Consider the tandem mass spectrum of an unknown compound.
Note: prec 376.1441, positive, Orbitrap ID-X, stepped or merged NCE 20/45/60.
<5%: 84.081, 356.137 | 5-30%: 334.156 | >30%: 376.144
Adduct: [M+Na]+
Formula: C17H21F2N3O3
Smiles: O=C(NC1CC1)C1CCCN(C(=O)c2cccc(OCC(F)F)n2)C1
